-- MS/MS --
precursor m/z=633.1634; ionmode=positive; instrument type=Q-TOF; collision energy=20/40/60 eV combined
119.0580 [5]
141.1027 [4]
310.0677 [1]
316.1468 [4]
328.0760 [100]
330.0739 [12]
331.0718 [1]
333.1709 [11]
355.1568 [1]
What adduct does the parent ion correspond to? [2M+Na]+
Formula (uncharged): C11H19N3O3S2
Annotation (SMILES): Cc1nc(S(=O)(=O)N2CCS(=O)C(C)(C)C2)cn1C
